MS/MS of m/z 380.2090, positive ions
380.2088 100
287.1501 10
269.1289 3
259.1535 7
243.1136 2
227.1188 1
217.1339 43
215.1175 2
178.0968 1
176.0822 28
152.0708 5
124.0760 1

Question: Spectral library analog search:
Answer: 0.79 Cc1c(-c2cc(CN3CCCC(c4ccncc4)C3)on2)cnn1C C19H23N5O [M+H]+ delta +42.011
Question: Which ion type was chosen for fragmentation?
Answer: [M+H]+
Question: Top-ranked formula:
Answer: C21H25N5O2
Question: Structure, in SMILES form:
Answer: Cc1c(-c2cc(CN3CCCC(C(=O)Nc4ccccc4)C3)on2)cnn1C
Question: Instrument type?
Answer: Bruker timsTOF Pro 2
Question: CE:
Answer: 20 eV
Question: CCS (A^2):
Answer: 203.9
